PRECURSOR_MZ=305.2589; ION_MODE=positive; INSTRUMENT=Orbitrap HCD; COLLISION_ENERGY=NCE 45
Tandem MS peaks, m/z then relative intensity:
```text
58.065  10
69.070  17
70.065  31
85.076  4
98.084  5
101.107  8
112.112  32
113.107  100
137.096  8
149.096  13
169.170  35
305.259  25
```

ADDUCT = [M+H]+
NEUTRAL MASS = 304.2515
PRECURSOR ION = C19H33N2O+
FRAGMENTS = 169.170 C10H21N2+; 149.096 C10H13O+; 113.107 C6H13N2+; 112.112 C7H14N+; 101.107 C5H13N2+; 70.065 C4H8N+; 69.070 C5H9+; 58.065 C3H8N+
FORMULA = C19H32N2O
RDBE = 5
GROUPS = tertiary amine; benzene ring; piperazine
SMILES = Cc1ccc(C)c(OCCCCCN2CCN(C)CC2)c1C
